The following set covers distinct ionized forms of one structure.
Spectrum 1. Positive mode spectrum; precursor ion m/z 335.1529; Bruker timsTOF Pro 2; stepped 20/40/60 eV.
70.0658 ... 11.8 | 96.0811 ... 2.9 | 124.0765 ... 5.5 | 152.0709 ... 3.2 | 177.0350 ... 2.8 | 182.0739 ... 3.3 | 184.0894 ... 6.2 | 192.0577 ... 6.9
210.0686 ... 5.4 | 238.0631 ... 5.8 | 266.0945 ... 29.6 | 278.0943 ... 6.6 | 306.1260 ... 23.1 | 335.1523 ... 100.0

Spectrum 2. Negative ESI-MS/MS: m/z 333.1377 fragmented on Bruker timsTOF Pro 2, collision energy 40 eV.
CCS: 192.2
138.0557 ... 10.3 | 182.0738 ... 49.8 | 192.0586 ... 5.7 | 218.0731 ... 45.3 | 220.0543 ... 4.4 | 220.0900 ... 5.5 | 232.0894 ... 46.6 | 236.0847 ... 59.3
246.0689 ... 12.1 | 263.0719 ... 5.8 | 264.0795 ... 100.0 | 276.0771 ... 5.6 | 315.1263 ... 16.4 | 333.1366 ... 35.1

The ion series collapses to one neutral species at 334.1456 from 335.1529 as [M+H]+, 334.1450 from 333.1377 as [M-H]-.
1. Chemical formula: C18H23ClN2O2
2. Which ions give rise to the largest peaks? from the [M+H]+ precursor, 306.1260 C17H21ClNO2+; 278.0943 C15H17ClNO2+; 266.0945 C14H17ClNO2+; 192.0577 C11H11ClN+; 70.0658 C4H8N+
3. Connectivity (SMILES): CCc1ccc(Cl)c(CC)c1NC(=O)C1CC(=O)N(C2CC2)C1
